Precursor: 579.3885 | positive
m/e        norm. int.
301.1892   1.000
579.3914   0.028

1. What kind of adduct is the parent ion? [2M+Na]+
2. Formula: C16H26N2O2
3. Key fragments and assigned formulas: 301.1892 C16H26N2NaO2+
4. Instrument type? Bruker timsTOF Pro 2
5. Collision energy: 20 eV
6. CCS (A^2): 246.4
